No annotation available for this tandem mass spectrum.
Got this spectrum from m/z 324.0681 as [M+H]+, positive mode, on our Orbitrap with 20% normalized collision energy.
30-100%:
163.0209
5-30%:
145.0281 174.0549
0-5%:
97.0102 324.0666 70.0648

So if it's [M+H]+, the molecule itself is 324.0681 - 1.0073 = 323.0608 Da.
Formula: C18H13NO3S, -2.4 ppm, RDBE 13 (one of 40 candidates at 5 ppm).
Going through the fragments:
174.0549 C10H8NO2+, loss of C8H6OS
163.0209 C9H7OS+, loss of C9H7NO2
145.0281 C9H5O2+, loss of C9H9NOS
Assigned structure O=C(NCc1cc(-c2ccco2)cs1)c1cc2ccccc2o1; molecular formula C18H13NO3S.
